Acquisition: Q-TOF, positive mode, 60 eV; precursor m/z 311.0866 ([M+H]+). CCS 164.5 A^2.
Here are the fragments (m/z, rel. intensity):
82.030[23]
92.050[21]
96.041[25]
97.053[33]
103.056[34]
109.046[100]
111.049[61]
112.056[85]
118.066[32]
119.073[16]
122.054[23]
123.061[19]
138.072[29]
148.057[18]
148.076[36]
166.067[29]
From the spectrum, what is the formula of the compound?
C14H15FN2O3S
SMILES:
Cc1cc(CS(=O)C(C)C(=O)Nc2ccccc2F)no1
